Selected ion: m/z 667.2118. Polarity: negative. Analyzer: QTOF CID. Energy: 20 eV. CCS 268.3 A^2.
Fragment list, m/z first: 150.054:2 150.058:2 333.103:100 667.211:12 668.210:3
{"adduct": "[2M-H]-", "formula": "C15H18N4O3S", "groups": "carboxylic acid, urea, benzene ring", "name": "3-({[(5-tert-butyl-1,3,4-thiadiazol-2-yl)carbamoyl]amino}methyl)benzoic acid", "smiles": "CC(C)(C)c1nnc(NC(=O)NCc2cccc(C(=O)O)c2)s1"}
